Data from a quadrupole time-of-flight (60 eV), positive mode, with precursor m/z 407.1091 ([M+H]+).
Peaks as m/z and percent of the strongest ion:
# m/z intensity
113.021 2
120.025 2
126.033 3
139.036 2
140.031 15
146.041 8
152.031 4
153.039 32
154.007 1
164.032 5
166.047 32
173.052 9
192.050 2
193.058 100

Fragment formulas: 193.058 C10H7F2N2+, 164.032 C9H4F2N+, 126.033 C9H4N+
Formula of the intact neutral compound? C19H17ClF2N4O2
Equivalents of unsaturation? 12
Key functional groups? amide, alcohol, aniline nitrogen, benzene ring, pyrazole, aryl fluoride, aryl chloride
Any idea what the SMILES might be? O=C(NCCO)c1ccc(NCc2ccn(-c3ccc(F)cc3F)n2)cc1Cl
